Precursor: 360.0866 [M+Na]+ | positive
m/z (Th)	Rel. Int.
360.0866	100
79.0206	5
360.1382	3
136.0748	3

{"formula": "C17H12FN5O2", "smiles": "Cc1ccc(-c2nnc(Cc3nc(-c4ccccn4)no3)o2)cc1F", "name": "2-(5-{[5-(3-fluoro-4-methylphenyl)-1,3,4-oxadiazol-2-yl]methyl}-1,2,4-oxadiazol-3-yl)pyridine", "instrument": "Orbitrap ID-X", "collision_energy": "NCE 20/30/60 merged"}
